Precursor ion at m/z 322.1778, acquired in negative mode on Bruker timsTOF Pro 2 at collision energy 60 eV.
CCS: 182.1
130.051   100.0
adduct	[M-H]-
formula	C16H25N3O4
fragments	130.051 C5H8NO3-
smiles	Cc1nn(CC(C)C)c(C)c1CC(=O)N1CCOC(C(=O)O)C1
